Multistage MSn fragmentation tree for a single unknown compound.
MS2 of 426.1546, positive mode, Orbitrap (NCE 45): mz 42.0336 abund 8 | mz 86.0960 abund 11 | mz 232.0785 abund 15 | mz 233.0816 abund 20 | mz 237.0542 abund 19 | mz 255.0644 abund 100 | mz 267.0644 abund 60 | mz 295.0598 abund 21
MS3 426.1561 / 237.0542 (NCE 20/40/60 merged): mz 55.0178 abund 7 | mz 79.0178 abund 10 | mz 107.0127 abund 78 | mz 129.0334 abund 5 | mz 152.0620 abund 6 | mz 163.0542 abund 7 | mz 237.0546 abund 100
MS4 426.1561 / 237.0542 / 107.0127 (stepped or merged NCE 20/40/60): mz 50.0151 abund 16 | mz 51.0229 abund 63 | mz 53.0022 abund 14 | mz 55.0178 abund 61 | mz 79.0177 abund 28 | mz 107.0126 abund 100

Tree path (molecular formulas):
C23H24NO7+, minus C8H15NO4 gives C15H9O3+
{"adduct": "[M+H]+", "formula": "C23H23NO7", "smiles": "c1c(OCC(=O)NC(CC(C)C)C(=O)O)cc(O)c2c(=O)cc(-c3ccccc3)oc12"}
